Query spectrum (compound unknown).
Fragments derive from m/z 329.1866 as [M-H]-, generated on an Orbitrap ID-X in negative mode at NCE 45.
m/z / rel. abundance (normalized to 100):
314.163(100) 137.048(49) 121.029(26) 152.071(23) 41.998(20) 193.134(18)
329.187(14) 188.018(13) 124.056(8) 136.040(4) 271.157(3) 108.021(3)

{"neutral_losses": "CH3 (a methyl radical) to 314.163", "formula": "C19H26N2O3", "smiles": "COc1ccc(CNC(=O)NC23CC4CC(CC(C4)C2)C3)cc1O"}
